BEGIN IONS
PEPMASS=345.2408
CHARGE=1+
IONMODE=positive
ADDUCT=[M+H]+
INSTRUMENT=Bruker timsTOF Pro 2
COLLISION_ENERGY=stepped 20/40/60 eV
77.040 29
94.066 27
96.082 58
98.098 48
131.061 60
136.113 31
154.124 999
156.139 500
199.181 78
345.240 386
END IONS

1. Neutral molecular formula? C18H28N6O
2. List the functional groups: alcohol; tertiary amine; benzene ring; piperidine
3. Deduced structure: CC(O)CN1CCC(CN(C)Cc2nnnn2-c2ccccc2)CC1
